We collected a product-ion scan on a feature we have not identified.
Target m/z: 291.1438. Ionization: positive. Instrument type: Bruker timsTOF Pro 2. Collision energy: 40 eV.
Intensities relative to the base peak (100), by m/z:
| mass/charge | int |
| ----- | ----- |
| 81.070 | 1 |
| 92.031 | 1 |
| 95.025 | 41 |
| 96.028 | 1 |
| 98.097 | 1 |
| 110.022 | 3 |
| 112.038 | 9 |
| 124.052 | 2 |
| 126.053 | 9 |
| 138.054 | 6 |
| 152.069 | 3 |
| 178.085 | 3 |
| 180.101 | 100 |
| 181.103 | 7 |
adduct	[M+H]+
formula	C12H17F3N4O
smiles	O=C(NCC1CCN(CC(F)(F)F)CC1)c1cc[nH]n1
